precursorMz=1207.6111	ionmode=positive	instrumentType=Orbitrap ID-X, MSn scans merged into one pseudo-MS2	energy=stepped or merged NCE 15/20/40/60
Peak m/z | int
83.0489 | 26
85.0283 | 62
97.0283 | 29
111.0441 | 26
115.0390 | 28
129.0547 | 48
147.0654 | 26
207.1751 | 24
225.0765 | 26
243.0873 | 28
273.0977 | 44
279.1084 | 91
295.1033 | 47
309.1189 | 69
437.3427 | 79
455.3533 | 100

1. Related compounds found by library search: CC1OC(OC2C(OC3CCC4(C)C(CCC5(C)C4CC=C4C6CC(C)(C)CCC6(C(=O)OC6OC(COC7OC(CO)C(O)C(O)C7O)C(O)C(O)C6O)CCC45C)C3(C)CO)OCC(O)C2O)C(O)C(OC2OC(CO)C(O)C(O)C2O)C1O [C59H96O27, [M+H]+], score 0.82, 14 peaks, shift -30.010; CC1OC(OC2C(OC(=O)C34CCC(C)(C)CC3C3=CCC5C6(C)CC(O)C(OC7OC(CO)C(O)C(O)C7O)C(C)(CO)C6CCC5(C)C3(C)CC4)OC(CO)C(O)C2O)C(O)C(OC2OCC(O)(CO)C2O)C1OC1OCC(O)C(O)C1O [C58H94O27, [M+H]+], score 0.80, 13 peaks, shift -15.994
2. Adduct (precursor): [M+H]+
3. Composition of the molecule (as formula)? C58H94O26
4. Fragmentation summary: 309.1189 C12H21O9+; 279.1084 C11H19O8+; 85.0283 C4H5O2+
5. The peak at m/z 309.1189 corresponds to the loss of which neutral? C46H74O17
6. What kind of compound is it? Lipids and lipid-like molecules / Prenol lipids
7. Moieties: ester, alcohol, glycoside
8. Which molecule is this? Fulvotomentoside A
9. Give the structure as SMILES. CC1OC(OC2C(OC3CCC4(C)C(CCC5(C)C4CC=C4C6CC(C)(C)CCC6(C(=O)OC6OC(CO)C(OC7OC(CO)C(O)C(O)C7O)C(O)C6O)CCC45C)C3(C)CO)OCC(O)C2OC2OCC(O)C(O)C2O)C(O)C(O)C1O
